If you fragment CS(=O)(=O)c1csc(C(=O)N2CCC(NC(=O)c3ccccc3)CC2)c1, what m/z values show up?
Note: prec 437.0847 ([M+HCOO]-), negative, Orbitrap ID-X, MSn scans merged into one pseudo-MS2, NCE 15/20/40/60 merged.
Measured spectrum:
41.9983(97)[CNO-]  44.9977(348)  63.9623(241)[O2S-]  78.9857(427)[CH3O2S-]  113.0066(84)[C5H5OS-]  120.0454(78)[C7H6NO-]  160.9735(302)[C5H5O2S2-]  391.0794(1000)[C18H19N2O4S2-]
